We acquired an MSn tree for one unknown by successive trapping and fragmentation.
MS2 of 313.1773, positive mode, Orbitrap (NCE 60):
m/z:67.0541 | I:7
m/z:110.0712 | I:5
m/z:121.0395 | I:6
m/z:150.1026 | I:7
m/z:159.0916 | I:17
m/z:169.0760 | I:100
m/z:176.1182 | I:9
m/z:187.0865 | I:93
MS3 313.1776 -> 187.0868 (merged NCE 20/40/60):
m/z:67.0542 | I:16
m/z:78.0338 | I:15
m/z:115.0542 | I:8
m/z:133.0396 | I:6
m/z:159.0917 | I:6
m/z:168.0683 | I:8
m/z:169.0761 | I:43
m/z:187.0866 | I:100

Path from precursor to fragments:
C16H21N6O+ -(C5H10N4)-> C11H11N2O+
Q: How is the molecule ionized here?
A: [M+H]+
Q: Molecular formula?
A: C16H20N6O
Q: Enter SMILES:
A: NC(=O)c1cnccc1N1CCC(c2nnc3n2CCC3)CC1
